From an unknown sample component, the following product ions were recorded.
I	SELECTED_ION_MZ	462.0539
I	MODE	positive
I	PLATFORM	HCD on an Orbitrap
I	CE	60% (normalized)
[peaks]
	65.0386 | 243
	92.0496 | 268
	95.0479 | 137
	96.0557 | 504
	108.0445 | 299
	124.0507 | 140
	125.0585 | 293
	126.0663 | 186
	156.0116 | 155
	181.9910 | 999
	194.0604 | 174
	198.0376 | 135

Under [M+H]+, neutral M equals 462.0539 - 1.0073 = 461.0466 Da.
Elemental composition C18H15N5O6S2 (+0.5 ppm, RDBE 14), picked from 190 formulas within 5 ppm.
Can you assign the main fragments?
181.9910 C7H4NO3S+, loss of C11H12N4O3S
156.0116 C6H6NO2S+, loss of C12H10N4O4S
126.0663 C5H8N3O+, loss of C13H8N2O5S2
125.0585 C5H7N3O+, loss of C13H9N2O5S2
124.0507 C5H6N3O+, loss of C13H10N2O5S2
96.0557 C4H6N3+, loss of C14H10N2O6S2
92.0496 C6H6N+, loss of C12H10N4O6S2
Candidate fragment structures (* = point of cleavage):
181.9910 *C(=O)C=Cc1ccc([N+](=O)[O-])s1
156.0116 *C=Cc1ccc([N+](=O)[O-])s1
126.0663 *Nc1nccnc1OC
125.0585 *Nc1nccnc1OC
The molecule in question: Necrosulfonamide (C18H15N5O6S2), SMILES N(C(=O)C=Cc1ccc([N+](=O)[O-])s1)c1ccc(S(=O)(=O)Nc2nccnc2OC)cc1.
What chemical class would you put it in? Benzenesulfonamides
